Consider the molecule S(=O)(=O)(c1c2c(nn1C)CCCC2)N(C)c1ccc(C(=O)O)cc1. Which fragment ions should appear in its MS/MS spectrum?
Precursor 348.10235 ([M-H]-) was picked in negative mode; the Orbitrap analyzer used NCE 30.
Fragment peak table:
199.05400,100 <C8H11N2O2S->
183.05901,30 <C8H11N2OS->
304.11197,12 <C15H18N3O2S->
348.10183,8 <C16H18N3O4S->
149.04765,6 <C8H7NO2->
240.14992,6
135.09229,5 <C8H11N2->
225.12643,4
